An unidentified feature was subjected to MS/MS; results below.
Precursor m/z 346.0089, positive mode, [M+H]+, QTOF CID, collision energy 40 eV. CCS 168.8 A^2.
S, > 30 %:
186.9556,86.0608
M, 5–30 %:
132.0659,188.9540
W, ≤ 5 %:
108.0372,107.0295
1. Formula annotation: C13H13BrFNO4
2. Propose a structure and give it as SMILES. O=C(O)C1COCCN1C(=O)Cc1ccc(F)c(Br)c1
